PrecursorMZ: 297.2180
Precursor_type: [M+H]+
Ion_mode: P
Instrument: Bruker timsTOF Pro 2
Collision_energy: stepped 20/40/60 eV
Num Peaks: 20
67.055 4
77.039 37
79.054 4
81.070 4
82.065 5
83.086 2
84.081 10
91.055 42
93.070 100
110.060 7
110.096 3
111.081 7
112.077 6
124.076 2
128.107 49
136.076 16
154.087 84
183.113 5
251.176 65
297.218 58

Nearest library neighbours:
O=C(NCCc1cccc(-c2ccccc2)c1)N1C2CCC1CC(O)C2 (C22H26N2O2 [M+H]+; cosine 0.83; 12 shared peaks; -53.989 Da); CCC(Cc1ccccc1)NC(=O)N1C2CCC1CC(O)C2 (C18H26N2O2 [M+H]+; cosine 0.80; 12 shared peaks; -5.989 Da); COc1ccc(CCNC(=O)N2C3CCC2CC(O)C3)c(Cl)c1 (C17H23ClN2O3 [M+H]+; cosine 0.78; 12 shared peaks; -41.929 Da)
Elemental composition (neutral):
C16H28N2O3
Parent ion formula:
C16H29N2O3+
What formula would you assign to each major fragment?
251.176 C14H23N2O2+; 154.087 C8H12NO2+; 136.076 C8H10NO+; 128.107 C7H14NO+; 93.070 C7H9+; 91.055 C7H7+; 84.081 C5H10N+; 77.039 C6H5+
Assigned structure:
CCOC1CC(CCNC(=O)N2C3CCC2CC(O)C3)C1
